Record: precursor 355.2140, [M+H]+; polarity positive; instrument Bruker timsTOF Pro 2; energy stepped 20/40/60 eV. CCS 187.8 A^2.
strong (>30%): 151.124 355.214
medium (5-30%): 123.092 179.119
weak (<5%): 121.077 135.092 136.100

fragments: 179.119 C10H15N2O+; 151.124 C9H15N2+; 123.092 C7H11N2+
formula: C20H26N4O2
smiles: CCc1nn(C)c(CC)c1CC(=O)N1CC(C)C(=O)Nc2ccccc21
name: 5-[2-(3,5-diethyl-1-methyl-1H-pyrazol-4-yl)acetyl]-3-methyl-2,3,4,5-tetrahydro-1H-1,5-benzodiazepin-2-one
